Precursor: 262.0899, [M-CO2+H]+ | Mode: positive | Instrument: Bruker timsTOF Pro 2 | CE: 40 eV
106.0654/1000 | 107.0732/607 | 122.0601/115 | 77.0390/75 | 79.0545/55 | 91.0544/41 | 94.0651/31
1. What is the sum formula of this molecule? C15H15NO4S
2. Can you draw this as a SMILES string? Cc1ccc(S(=O)(=O)N(C)c2ccc(C(=O)O)cc2)cc1
